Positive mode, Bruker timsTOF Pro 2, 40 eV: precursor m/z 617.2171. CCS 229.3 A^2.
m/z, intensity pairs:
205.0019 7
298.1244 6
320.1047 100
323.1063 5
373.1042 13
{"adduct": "[2M+Na]+", "neutral_mass": "297.1147", "formula": "C13H19N3O3S", "precursor_ion": "C26H38N6NaO6S2+"}
